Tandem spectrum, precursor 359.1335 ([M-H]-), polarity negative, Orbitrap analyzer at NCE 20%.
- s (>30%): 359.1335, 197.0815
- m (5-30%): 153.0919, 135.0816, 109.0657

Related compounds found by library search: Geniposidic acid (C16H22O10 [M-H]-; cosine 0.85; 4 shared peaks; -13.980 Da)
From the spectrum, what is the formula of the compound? C16H24O9
Neutral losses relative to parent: C6H10O5 (an anhydrohexose) to 197.0815
How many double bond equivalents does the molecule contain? 5
Compound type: Prenol lipids / Terpene glycosides
Deduced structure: CC1CCC2C(C(=O)O)=COC(OC3OC(CO)C(O)C(O)C3O)C12
